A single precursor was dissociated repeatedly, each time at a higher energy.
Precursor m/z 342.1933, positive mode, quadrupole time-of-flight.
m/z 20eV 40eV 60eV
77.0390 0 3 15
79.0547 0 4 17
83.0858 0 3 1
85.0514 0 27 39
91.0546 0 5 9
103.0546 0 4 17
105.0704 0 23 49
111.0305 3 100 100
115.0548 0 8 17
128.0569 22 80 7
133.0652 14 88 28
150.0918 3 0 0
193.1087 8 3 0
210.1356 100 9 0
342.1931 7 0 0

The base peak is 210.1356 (C9H16N5O+) when the collision energy is low and 111.0305 (C3H3N4O+) when it is high.
ADDUCT: [M+H]+
FORMULA: C18H23N5O2
SMILES: O=C(Nc1ncn(C2CCCCC2)n1)NC1c2ccccc2CC1O
